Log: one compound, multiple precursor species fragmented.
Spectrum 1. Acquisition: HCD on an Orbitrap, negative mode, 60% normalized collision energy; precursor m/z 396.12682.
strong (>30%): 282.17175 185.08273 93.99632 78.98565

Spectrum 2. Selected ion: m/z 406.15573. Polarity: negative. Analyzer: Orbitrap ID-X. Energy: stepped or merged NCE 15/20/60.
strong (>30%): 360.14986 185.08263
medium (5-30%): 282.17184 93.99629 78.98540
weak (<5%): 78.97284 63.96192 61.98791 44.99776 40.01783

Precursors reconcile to 361.1574 from 396.12682 as [M+Cl]-, 361.1575 from 406.15573 as [M+HCOO]-.
FORMULA	C17H23N5O2S
FRAGMENTS	from the [M+Cl]- precursor, 282.17175 C16H20N5-; 185.08273 C10H9N4-; 93.99632 CH4NO2S-; 78.98565 CH3O2S-
SMILES	Cc1nc(NC2CCCC2CNS(C)(=O)=O)cc(-c2ccccn2)n1
